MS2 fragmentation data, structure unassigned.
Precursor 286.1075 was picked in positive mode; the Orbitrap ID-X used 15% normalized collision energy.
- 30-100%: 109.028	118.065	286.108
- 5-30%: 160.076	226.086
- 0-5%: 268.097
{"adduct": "[M+H]+", "neutral_losses": "H2O (water) to 268.097; C2H4O2 (acetic acid) to 226.086", "formula": "C16H15NO4", "groups": "carboxylic acid, amide, benzene ring, furan", "smiles": "Cc1ccc(C(=O)N2CC(CC(=O)O)c3ccccc32)o1"}
